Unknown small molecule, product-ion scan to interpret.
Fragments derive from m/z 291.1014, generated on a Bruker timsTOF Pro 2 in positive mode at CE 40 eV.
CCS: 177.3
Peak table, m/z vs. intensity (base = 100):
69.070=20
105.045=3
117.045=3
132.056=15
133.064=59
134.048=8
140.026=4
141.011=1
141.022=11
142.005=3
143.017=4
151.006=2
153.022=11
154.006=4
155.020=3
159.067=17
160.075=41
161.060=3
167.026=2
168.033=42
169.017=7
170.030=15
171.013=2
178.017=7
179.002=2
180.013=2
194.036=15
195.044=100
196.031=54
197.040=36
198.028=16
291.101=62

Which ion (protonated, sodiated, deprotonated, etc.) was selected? [M+H]+. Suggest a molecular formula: C14H15ClN4O. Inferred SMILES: O=C(Nc1ccc(-n2cncn2)c(Cl)c1)C1CCCC1. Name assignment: N-[3-chloro-4-(1H-1,2,4-triazol-1-yl)phenyl]cyclopentanecarboxamide.
